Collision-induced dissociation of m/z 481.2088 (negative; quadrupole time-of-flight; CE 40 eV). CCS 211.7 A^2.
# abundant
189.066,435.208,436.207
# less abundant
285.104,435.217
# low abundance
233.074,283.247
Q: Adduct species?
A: [M+HCOO]-
Q: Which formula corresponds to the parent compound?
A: C24H28N4O4
Q: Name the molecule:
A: N-[(4-benzyl-1,4-oxazepan-2-yl)methyl]-3-[5-(methoxymethyl)-1,3,4-oxadiazol-2-yl]benzamide
Q: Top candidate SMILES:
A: COCc1nnc(-c2cccc(C(=O)NCC3CN(Cc4ccccc4)CCCO3)c2)o1
